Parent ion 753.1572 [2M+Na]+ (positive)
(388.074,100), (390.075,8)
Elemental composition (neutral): C19H15N3O3S
Instrument: Bruker timsTOF Pro 2
Energy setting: 20 eV
CCS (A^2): 276.5
